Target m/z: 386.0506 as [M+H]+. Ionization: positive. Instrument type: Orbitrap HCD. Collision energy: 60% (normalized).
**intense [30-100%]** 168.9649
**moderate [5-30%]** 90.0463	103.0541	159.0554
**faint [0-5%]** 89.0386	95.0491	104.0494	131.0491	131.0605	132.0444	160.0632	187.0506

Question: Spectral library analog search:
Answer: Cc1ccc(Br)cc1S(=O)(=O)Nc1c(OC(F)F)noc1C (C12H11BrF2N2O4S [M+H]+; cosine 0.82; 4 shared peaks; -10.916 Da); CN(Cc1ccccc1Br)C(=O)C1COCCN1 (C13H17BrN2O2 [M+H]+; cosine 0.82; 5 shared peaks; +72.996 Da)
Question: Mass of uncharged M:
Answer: 385.0426
Question: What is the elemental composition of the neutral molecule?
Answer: C18H16BrN3O2
Question: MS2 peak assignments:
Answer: 168.9649 C7H6Br+, 159.0554 C9H7N2O+, 131.0491 C9H7O+, 103.0541 C8H7+, 90.0463 C7H6+
Question: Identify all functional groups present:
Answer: amide, benzene ring, aryl bromide
Question: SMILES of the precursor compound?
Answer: CN(Cc1ccccc1Br)C(=O)Cc1n[nH]c(=O)c2ccccc12
